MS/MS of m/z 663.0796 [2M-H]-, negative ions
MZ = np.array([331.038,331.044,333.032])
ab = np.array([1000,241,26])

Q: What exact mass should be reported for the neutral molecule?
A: 332.0442
Q: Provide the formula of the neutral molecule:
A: C13H11F3N2O3S
Q: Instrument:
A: Bruker timsTOF Pro 2
Q: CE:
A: 20 eV
Q: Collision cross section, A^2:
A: 228.2
